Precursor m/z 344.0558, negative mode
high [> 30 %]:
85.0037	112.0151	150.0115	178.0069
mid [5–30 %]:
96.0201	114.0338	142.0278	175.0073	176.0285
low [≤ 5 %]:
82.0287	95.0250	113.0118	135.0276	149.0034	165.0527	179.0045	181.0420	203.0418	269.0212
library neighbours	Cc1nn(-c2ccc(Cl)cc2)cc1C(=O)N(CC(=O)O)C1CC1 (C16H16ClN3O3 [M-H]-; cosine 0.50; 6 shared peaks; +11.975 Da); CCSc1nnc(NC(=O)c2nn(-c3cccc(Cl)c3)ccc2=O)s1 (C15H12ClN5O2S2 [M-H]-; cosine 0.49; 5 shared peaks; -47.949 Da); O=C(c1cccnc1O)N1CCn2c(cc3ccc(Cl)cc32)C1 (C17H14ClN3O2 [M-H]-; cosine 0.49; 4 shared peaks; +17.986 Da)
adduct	[M-H]-
candidate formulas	C15H12ClN5O3 (+0.6 ppm), C10H17FNO9P (+1.7 ppm), C12H16Cl2F3N3O (+2.4 ppm), C12H12FN3O8 (+6.5 ppm); 103 CHNOPSFCl formulas within 10 ppm
formula	C15H12ClN5O3
rdbe	12
smiles	O=C(c1n[nH]cc1[N+](=O)[O-])N1CCn2c(cc3cc(Cl)ccc32)C1
instrument	Bruker timsTOF Pro 2
collision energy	60 eV
ccs	190.7
